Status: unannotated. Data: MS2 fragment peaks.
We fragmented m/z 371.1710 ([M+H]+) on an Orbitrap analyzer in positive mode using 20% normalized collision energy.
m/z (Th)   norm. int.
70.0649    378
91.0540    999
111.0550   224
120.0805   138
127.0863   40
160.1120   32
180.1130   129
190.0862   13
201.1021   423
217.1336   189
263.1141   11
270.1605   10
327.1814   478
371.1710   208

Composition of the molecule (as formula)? C19H22N4O4
Can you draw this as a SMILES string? Cc1nccc(OC2CCN(C(=O)CNC(=O)OCc3ccccc3)C2)n1
